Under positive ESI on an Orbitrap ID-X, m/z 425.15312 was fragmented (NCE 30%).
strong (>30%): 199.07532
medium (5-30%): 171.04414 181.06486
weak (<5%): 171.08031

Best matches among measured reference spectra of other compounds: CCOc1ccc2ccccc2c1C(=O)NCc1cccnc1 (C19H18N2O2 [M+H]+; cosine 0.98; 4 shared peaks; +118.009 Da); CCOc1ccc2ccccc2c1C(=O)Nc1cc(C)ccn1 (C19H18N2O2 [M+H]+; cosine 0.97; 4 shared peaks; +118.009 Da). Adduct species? [M+H]+. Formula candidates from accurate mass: C23H24N2O4S (+0.4 ppm), C11H27F2N6O5PS (-2.6 ppm), C20H22F2N2O6 (+2.9 ppm), C20H22F6O3 (-3.5 ppm), C21H29O5PS (-3.5 ppm); 108 CHNOPSFCl formulas within 5 ppm. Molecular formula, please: C23H24N2O4S. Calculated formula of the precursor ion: C23H25N2O4S+. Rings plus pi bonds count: 13. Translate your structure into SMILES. CCOc1ccc2ccccc2c1C(=O)Nc1ccc(N2CCCCS2(=O)=O)cc1.
